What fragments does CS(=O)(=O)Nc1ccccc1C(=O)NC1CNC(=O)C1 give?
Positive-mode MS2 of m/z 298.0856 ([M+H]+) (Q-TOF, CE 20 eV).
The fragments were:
**large [30-100%]** 198.023 [C8H8NO3S+]
**medium [5-30%]** 84.045 [C4H6NO+] 200.019 215.048 [C8H11N2O3S+] 298.085 [C12H16N3O4S+]
**small [0-5%]** 101.071 [C4H9N2O+]
CCS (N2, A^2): 155.4
